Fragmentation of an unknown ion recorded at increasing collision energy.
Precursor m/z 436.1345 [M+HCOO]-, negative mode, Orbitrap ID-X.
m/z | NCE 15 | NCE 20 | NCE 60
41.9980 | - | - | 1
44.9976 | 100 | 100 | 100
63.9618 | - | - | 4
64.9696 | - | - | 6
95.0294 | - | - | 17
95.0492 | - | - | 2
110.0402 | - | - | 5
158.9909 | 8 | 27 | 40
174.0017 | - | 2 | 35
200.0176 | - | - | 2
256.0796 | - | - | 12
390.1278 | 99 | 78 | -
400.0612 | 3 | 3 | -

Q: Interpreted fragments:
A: 390.1278 C19H21FN3O3S-
Q: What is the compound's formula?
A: C19H22FN3O3S
Q: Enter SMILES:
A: O=C(CC1CCCCN1S(=O)(=O)c1ccc(F)cc1)NCc1cccnc1
